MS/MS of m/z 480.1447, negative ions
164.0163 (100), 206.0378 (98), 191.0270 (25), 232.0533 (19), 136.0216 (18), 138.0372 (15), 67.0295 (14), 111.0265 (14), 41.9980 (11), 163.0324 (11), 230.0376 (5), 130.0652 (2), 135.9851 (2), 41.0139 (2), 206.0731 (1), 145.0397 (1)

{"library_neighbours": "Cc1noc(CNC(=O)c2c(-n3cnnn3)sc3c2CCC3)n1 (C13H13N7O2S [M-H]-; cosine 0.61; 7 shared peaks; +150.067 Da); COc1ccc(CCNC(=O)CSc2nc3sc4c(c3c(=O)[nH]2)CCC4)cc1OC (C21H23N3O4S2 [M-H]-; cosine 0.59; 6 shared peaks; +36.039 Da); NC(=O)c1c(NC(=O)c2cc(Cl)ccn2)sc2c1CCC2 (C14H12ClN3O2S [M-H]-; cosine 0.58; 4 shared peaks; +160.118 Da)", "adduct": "[M+HCOO]-", "formula": "C21H21N7O2S", "fragments": "138.0372 C7H8NS-, 136.0216 C7H6NS-, 67.0295 C3H3N2-, 41.9980 CNO-", "smiles": "Cn1c(C(=O)NCCNC(=O)c2c(-n3cnnn3)sc3c2CCC3)cc2ccccc21", "instrument": "Orbitrap ID-X", "collision_energy": "NCE 60%"}
